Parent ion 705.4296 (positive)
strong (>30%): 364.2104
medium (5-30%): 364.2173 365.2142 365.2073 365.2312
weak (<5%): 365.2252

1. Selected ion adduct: [2M+Na]+
2. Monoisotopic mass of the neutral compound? 341.2216
3. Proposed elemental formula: C19H27N5O
4. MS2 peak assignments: 364.2104 C19H27N5NaO+
5. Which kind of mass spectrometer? Bruker timsTOF Pro 2
6. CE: stepped 20/40/60 eV
7. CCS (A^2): 266.5
